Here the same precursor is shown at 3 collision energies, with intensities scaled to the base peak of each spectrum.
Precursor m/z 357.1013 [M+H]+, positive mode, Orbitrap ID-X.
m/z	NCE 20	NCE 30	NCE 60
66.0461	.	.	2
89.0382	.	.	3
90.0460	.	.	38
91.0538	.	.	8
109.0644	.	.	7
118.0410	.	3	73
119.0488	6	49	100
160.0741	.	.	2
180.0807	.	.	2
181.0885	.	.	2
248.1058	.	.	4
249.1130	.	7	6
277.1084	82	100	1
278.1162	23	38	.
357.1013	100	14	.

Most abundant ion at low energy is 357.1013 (C17H17N4O3S+); at high energy it is 119.0488 (C8H7O+).
What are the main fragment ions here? 278.1162 C16H14N4O+; 277.1084 C16H13N4O+; 119.0488 C8H7O+; 90.0460 C7H6+. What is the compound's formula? C17H16N4O3S. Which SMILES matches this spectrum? CS(=O)(=O)Cc1ccc(C(=O)Nc2cccc(-c3ncn[nH]3)c2)cc1.
